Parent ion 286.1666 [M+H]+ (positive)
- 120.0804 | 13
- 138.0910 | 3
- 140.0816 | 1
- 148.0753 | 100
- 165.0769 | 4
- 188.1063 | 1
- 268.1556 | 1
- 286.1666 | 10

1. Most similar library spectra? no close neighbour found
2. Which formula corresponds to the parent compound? C15H19N5O
3. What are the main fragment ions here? 165.0769 C7H9N4O+; 148.0753 C9H10NO+; 120.0804 C8H10N+
4. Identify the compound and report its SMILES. Cc1nnc(NC(=O)c2cccc(N(C)C)c2)n1C1CC1
5. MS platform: Orbitrap ID-X
6. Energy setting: 30% (normalized)
